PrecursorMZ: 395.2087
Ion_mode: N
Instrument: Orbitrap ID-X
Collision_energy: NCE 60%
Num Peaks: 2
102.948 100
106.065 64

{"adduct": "[M-H]-", "candidate_formulas": "C18H33FO8 (+0.1 ppm), C22H28N4O3 (-0.4 ppm), C14H32N6O5S (+1.2 ppm); 30 CHNOPSFCl formulas within 5 ppm", "formula": "C22H28N4O3", "rdbe": "11"}
